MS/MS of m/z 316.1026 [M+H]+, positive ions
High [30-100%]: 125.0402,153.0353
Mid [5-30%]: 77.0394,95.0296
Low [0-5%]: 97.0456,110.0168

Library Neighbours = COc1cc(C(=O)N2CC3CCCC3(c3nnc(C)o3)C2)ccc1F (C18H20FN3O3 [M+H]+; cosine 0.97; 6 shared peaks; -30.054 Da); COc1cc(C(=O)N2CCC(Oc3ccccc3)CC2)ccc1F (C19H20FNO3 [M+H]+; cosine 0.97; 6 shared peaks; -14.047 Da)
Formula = C14H18FNO4S
Fragments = 153.0353 C8H6FO2+, 125.0402 C7H6FO+, 110.0168 C6H3FO+, 95.0296 C6H4F+
Smiles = COc1cc(C(=O)N(C)CC2CCS(=O)(=O)C2)ccc1F
Name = N-[(1,1-dioxo-1lambda6-thiolan-3-yl)methyl]-4-fluoro-3-methoxy-N-methylbenzamide
Instrument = Bruker timsTOF Pro 2
Collision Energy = 40 eV
